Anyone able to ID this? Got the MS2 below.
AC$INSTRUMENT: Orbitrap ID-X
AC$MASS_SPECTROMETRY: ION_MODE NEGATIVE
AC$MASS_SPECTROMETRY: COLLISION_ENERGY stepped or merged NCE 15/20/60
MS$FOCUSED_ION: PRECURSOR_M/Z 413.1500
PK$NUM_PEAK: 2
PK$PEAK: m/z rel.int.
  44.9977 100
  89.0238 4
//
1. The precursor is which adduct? [M+HCOO]-
2. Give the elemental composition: C16H24N4O4S
3. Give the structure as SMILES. CS(=O)(=O)N1CCC(C(=O)N2CCCC(Oc3cnccn3)C2)CC1
